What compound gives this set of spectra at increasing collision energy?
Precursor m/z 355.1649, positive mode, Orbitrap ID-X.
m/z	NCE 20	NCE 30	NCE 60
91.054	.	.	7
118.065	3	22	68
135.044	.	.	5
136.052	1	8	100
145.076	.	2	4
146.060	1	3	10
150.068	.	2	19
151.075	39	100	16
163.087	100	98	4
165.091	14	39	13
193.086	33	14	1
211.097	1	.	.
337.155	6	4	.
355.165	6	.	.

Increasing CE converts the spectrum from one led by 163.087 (C9H11N2O+) to one led by 136.052 (C8H8O2+).
adduct: [M+H]+
fragments: 193.086 C11H13O3+, 165.091 C10H13O2+, 163.087 C9H11N2O+, 151.075 C9H11O2+, 150.068 C9H10O2+, 146.060 C9H8NO+, 136.052 C8H8O2+, 118.065 C8H8N+
formula: C20H22N2O4
smiles: COc1cccc(CCC(=O)NC2Cc3ccccc3NC2=O)c1OC
